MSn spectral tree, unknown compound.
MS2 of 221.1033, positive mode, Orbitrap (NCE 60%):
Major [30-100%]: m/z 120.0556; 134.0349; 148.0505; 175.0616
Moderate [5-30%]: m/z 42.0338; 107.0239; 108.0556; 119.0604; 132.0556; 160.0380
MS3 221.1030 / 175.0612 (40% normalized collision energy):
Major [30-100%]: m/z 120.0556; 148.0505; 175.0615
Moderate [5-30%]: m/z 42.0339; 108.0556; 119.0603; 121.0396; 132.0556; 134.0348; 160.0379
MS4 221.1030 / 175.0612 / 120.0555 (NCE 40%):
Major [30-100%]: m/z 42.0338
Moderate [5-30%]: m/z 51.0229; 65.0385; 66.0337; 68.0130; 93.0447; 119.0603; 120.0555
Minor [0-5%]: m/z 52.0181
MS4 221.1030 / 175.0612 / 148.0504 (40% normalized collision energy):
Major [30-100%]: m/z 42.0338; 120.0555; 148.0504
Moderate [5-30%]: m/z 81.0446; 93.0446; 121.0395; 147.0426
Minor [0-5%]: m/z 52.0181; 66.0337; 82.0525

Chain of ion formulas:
C10H13N4O2+, minus C2H6O gives C8H7N4O+, minus C2HNO gives C6H6N3+
C10H13N4O2+, minus C2H6O gives C8H7N4O+, minus CHN gives C7H6N3O+
ADDUCT	[M+H]+
FORMULA	C10H12N4O2
SMILES	CCn1cc(C(=O)O)c(-c2cnn(C)c2)n1
